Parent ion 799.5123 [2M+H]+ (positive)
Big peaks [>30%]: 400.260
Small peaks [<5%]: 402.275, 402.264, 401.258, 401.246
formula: C23H33N3O3
precursor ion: C46H67N6O6+
instrument: Bruker timsTOF Pro 2
collision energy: 20 eV
ccs: 285.3
